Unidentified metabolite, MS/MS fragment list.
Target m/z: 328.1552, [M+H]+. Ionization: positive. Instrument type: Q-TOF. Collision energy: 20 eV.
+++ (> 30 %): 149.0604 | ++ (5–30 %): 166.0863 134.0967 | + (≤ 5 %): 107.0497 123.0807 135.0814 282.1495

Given [M+H]+, one obtains M = 328.1552 - 1.0073 = 327.1479 Da.
Even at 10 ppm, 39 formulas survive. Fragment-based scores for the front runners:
C12H21N7O2S +0.5 ppm, 100%
C16H22FNO5 -0.8 ppm, 100%
C19H21NO4 +2.6 ppm, 100%
C17H18FN5O -4.9 ppm, 100%
Coverage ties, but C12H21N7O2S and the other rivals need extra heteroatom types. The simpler C19H21NO4 is right (+2.6 ppm; RDBE 10).
Explained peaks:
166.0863 C9H12NO2+, loss of C10H10O2
149.0604 C9H9O2+, loss of C10H13NO2
134.0967 C9H12N+, loss of C10H10O4
107.0497 C7H7O+, loss of C12H15NO3
Fragment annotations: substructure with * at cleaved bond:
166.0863 *NC(=O)c1ccc(C)c(OC)c1
149.0604 *C(=O)c1ccc(C)c(OC)c1
134.0967 *NC(*)(CC)c1ccccc1
Our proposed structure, CCC(NC(=O)c1ccc(C)c(OC)c1)(C(=O)O)c1ccccc1, matches the formula C19H21NO4.
